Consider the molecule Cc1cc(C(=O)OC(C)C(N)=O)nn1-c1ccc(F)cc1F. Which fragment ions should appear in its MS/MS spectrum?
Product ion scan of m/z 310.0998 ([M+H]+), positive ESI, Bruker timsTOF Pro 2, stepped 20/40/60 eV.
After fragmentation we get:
strong (>30%): 221.054 [C11H7F2N2O+]
medium (5-30%): 178.035 [C9H4F2N2+] 152.032
weak (<5%): 166.047 151.024 125.021
